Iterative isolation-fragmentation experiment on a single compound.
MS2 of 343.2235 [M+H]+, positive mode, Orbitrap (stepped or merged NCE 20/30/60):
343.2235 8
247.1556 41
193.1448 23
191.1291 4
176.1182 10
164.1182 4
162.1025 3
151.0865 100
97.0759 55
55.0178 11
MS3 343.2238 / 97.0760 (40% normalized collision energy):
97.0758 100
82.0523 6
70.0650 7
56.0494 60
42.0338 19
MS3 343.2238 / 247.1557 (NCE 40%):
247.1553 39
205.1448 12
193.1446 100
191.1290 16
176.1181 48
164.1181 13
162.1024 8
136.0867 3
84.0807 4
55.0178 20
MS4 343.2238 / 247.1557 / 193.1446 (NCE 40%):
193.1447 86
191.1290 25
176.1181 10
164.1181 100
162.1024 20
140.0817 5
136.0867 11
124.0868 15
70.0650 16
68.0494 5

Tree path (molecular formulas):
C18H27N6O+, minus C13H18N4O gives C5H9N2+
C18H27N6O+, minus C5H8N2 gives C13H19N4O+, minus C3H2O gives C10H17N4+
formula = C18H26N6O
smiles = n1c(C)cc(C)n1CCC(=O)N1CCCC(c2n[nH]c(C3CC3)n2)C1
name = 1-[3-(5-CYCLOPROPYL-4H-1,2,4-TRIAZOL-3-YL)PIPERIDIN-1-YL]-3-(3,5-DIMETHYL-1H-PYRAZOL-1-YL)PROPAN-1-ONE
